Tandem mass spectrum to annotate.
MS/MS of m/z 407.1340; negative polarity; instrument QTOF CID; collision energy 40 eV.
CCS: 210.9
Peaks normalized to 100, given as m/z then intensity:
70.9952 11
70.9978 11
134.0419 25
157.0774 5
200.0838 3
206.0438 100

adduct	[M-H]-
formula	C22H21FN4OS
rdbe	14
groups	amide; benzene ring; imidazole; thiazole; aryl fluoride
smiles	Cc1nc(Cc2ccc(F)cc2)sc1C(=O)NCCCc1nc2ccccc2[nH]1
name	N-[3-(1H-1,3-benzodiazol-2-yl)propyl]-2-[(4-fluorophenyl)methyl]-4-methyl-1,3-thiazole-5-carboxamide
